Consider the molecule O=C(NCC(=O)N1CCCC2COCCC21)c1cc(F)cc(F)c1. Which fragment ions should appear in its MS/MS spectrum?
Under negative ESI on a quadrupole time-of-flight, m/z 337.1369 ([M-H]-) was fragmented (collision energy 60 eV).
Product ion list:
93.0153 100
113.0216 41
132.0259 31
73.0095 20
112.0204 18
152.0310 15
82.0656 3
